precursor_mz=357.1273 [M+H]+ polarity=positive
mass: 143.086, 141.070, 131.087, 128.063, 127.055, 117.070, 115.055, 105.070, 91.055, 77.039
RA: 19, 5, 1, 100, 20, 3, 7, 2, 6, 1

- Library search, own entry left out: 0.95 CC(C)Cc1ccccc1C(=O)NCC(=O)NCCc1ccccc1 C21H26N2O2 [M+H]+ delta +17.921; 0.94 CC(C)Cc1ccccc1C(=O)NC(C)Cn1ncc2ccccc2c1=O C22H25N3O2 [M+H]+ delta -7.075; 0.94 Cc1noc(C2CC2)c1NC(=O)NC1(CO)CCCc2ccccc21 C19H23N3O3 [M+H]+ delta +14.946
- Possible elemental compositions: C19H20N2O3S (+1.6 ppm), C12H14F6N6 (+4.5 ppm), C13H22ClF5O3 (+6.3 ppm), C13H20ClF3N4O2 (-7.5 ppm), C19H17FN2O4 (+7.8 ppm); 99 CHNOPSFCl formulas within 10 ppm
- Elemental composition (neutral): C19H20N2O3S
- Give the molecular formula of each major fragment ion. 115.055 C9H7+; 91.055 C7H7+
- Any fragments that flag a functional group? 91.055 = benzyl/tropylium
- In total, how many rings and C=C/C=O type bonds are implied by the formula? 11
- Annotated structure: CC(C)Cc1ccccc1-c1nc(-c2ccc(S(C)(=O)=O)cc2)no1
- Instrument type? Bruker timsTOF Pro 2
- Collision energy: 60 eV
- CCS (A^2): 189.9
